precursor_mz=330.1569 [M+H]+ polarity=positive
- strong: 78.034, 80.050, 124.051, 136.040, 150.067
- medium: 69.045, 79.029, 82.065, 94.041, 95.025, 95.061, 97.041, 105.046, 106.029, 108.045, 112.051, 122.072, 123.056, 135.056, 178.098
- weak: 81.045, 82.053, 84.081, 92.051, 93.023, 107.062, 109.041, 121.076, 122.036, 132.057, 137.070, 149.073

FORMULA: C16H19N5O3
PRECURSOR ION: C16H20N5O3+
FRAGMENTS: 150.067 C7H8N3O+, 136.040 C7H6NO2+, 124.051 C5H6N3O+, 80.050 C5H6N+, 78.034 C5H4N+
GROUPS: amide, methoxy, pyridine, piperidine
SMILES: COc1ncccc1C(=O)NC1CCCN(c2ncc[nH]c2=O)C1
NAME: 2-methoxy-N-[1-(3-oxo-3,4-dihydropyrazin-2-yl)piperidin-3-yl]pyridine-3-carboxamide
INSTRUMENT: Bruker timsTOF Pro 2
COLLISION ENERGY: 60 eV
CCS: 175.5
